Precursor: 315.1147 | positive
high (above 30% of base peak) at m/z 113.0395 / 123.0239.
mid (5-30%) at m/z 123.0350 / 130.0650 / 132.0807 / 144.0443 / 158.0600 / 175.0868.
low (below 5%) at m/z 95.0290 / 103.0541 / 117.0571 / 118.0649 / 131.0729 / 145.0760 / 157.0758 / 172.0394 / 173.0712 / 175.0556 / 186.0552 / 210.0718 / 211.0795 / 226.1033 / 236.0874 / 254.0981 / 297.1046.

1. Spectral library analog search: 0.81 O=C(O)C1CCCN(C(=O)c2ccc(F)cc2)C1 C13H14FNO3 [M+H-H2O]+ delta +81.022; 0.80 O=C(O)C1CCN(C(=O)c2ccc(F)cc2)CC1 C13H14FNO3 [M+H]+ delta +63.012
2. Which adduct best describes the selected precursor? [M+H]+
3. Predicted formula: C17H15FN2O3
4. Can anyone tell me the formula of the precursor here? C17H16FN2O3+
5. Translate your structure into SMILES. O=C(C=Cc1cc(C=CC(=O)NO)n(C)c1)c1cccc(F)c1
6. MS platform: Orbitrap ID-X
7. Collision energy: NCE 60%
